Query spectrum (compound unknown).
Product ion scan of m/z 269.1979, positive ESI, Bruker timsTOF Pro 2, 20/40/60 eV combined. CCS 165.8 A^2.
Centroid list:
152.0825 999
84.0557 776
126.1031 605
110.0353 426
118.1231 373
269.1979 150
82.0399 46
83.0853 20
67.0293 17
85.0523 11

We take [M+H]+, so the intact neutral weighs 269.1979 - 1.0073 = 268.1906 Da.
10 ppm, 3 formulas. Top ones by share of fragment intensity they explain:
C10H25FN4O3 -1.7 ppm, 42%
C13H24N4O2 +2.6 ppm, 100%
C8H25ClN8 +5.8 ppm, 55%
The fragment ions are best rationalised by C13H24N4O2 (delta +2.6 ppm, RDBE 4).
The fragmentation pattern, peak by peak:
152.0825 C7H10N3O+, loss of C6H15NO
126.1031 C6H12N3+, loss of C7H13NO2
118.1231 C6H16NO+, loss of C7H9N3O
110.0353 C4H4N3O+, loss of C9H21NO
84.0557 C3H6N3+, loss of C10H19NO2
82.0399 C3H4N3+, loss of C10H21NO2
The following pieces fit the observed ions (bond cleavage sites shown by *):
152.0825 *C(=O)Nc1ccnn1CCC
126.1031 *Nc1ccnn1CCC
118.1231 *NC(CO)C(C)(C)C
110.0353 *C(=O)Nc1ccnn1*
Spectrum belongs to 3-[(2S)-1-hydroxy-3,3-dimethylbutan-2-yl]-1-(1-propyl-1H-pyrazol-5-yl)urea (C13H24N4O2); structure given as CCCn1nccc1NC(=O)NC(CO)C(C)(C)C.
